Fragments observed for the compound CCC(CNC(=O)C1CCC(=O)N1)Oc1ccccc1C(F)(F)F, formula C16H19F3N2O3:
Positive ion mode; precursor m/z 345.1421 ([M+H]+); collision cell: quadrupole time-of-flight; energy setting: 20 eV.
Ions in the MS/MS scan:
Low abundance:
100.0755 [C5H10NO+]; 113.0696 [C5H9N2O+]; 174.0932
Less abundant:
72.0812 [C4H10N+]; 84.0443 [C4H6NO+]; 129.0666 [C5H9N2O2+]; 231.1136; 305.1295 [C16H18FN2O3+]
Abundant:
183.1133 [C9H15N2O2+]; 194.0985; 285.1236 [C16H17N2O3+]
Collision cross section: 178.1
